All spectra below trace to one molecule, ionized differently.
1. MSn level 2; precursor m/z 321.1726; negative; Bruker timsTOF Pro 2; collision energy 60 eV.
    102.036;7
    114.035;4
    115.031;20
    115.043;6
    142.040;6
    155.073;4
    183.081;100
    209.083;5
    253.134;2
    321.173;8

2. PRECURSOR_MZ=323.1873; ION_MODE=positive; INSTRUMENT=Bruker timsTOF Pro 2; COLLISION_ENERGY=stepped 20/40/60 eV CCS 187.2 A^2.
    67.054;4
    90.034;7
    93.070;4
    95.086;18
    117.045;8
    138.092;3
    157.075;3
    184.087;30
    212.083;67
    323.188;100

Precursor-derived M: 322.1799 from 321.1726 as [M-H]-; 322.1800 from 323.1873 as [M+H]+.
FORMULA	C19H22N4O
FRAGMENTS	from the [M-H]- precursor, 209.083 C12H9N4-; 183.081 C13H11O-; 142.040 C8H4N3-; 115.043 C8H5N-; 102.036 C7H4N-
SMILES	O=C(c1ccc(-c2nc(C3CC3)n[nH]2)cc1)N1CC2CCCC2C1
